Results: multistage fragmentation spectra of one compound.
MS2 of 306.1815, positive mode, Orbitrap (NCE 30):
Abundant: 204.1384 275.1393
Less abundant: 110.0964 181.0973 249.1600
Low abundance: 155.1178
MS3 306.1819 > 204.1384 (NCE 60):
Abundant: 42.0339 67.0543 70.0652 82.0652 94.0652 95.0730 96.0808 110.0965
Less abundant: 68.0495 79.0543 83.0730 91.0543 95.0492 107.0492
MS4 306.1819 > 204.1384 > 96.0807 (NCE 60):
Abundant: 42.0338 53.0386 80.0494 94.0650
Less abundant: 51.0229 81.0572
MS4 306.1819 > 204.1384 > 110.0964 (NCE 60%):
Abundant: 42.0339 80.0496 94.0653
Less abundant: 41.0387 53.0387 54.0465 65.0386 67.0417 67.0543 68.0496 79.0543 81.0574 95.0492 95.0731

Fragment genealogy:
C16H24N3O3+ -(C3H6N2O2)-> C13H18NO+ -(C7H8O)-> C6H10N+
C16H24N3O3+ -(C3H6N2O2)-> C13H18NO+ -(C6H6O)-> C7H12N+
{"adduct": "[M+H]+", "formula": "C16H23N3O3", "smiles": "CNC(=O)NC(=O)CN1CCC(COc2ccccc2)CC1"}
